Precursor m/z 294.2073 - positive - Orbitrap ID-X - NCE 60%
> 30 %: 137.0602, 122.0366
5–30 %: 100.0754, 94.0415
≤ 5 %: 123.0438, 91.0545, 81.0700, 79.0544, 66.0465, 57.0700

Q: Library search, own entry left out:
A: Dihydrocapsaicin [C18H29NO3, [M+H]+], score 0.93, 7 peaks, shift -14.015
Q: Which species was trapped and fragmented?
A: [M+H]+
Q: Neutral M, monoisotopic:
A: 293.1991
Q: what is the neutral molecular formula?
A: C17H27NO3
Q: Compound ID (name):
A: Nonivamide
Q: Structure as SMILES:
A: CCCCCCCCC(=O)NCc1ccc(O)c(OC)c1
Q: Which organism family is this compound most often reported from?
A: Solanaceae
